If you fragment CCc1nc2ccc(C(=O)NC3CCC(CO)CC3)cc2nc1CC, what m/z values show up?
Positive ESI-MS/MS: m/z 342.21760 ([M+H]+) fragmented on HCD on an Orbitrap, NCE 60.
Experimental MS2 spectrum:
(67.05428, 0.260),
(93.06993, 0.058),
(95.08559, 0.235),
(132.08089, 0.197),
(156.06825, 0.070),
(157.07619, 0.115),
(170.08408, 0.104),
(172.09973, 0.189),
(185.10757, 0.440),
(187.12315, 0.687),
(201.08978, 0.133),
(202.09764, 0.058),
(213.10252, 0.797),
(214.09776, 0.199),
(215.10564, 0.644),
(230.12909, 1.000)
